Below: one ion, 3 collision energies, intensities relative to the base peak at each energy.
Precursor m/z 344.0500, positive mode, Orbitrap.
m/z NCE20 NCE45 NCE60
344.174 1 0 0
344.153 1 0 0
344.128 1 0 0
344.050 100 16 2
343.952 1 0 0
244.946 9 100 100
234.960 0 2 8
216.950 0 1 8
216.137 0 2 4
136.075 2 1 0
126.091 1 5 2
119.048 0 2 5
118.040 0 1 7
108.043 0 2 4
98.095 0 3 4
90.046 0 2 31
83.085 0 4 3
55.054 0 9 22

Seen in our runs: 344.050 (C14H19INO+) tops the low-energy scan, 244.946 (C8H6IO+) tops the high-energy scan.
adduct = [M+H]+
fragments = 244.946 C8H6IO+, 90.046 C7H6+, 55.054 C4H7+
formula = C14H18INO
smiles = Cc1ccc(C(=O)N2CCCCCC2)cc1I
